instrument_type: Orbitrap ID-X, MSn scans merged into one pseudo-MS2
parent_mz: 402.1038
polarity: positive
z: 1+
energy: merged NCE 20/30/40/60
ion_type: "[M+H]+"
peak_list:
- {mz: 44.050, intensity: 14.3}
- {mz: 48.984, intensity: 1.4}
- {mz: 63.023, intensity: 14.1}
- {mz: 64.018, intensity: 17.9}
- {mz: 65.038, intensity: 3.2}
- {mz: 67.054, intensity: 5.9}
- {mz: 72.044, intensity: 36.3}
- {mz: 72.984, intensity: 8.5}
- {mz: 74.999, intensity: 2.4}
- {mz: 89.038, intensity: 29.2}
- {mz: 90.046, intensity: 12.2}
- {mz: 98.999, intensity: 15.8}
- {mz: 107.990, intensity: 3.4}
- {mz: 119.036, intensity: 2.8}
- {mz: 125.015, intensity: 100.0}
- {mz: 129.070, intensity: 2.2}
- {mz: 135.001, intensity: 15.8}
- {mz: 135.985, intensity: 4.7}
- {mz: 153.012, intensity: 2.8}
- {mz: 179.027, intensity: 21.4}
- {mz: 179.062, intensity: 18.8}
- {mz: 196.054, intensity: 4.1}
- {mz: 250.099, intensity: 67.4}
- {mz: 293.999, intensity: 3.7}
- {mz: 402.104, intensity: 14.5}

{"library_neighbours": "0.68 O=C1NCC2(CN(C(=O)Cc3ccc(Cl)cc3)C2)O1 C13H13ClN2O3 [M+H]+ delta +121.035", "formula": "C20H20ClN3O2S", "diagnostic_ions": "125.015 = chlorobenzyl", "groups": "amide; benzene ring; thiophene; pyrimidine; aryl chloride", "smiles": "O=C(NCCn1cnc2ccsc2c1=O)C1(c2ccc(Cl)cc2)CCCC1"}
